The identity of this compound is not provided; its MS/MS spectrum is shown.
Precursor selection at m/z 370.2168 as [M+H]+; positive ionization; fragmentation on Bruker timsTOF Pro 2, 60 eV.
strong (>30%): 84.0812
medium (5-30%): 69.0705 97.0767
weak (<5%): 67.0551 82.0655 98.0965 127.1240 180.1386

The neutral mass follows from [M+H]+ as 370.2168 - 1.0073 = 369.2095 Da.
10 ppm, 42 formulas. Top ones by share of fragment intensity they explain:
C18H29ClFN5 -0.1 ppm, 100%
C13H26F3N7O2 -1.3 ppm, 100%
C18H31N3O3S +2.5 ppm, 100%
C19H24FN7 +4.9 ppm, 100%
C15H27N7O4 -7.9 ppm, 100%
No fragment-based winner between C18H31N3O3S and C19H24FN7; C18H31N3O3S is assigned (+2.5 ppm, RDBE 5).
Diagnostic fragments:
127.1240 C7H15N2+, loss of C11H17NO3S
97.0767 C5H9N2+, loss of C13H23NO3S
84.0812 C5H10N+, loss of C13H22N2O3S; tetrahydropyridinium (piperidine type)
69.0705 C5H9+, loss of C13H23N3O3S
The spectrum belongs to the C18H31N3O3S compound O=C(C1CCCC1)N1CCCC(S(=O)(=O)N2CCN(C3CC3)CC2)C1.
